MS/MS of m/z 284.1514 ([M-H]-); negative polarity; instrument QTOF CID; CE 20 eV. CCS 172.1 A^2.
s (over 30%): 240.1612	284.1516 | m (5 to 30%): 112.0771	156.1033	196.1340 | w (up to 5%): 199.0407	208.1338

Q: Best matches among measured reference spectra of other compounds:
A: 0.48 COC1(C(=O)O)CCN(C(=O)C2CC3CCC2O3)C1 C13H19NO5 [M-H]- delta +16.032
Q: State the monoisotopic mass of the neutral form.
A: 285.1576
Q: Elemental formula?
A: C14H23NO5
Q: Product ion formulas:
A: 240.1612 C13H22NO3-, 196.1340 C11H18NO2-, 156.1033 C8H14NO2-
Q: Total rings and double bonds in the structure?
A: 4
Q: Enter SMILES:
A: C1N(C(=O)C2C(C)OC(C)C2C)CCC1(OC)C(=O)O
Q: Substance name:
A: 3-methoxy-1-(2,4,5-trimethyloxolane-3-carbonyl)pyrrolidine-3-carboxylic acid
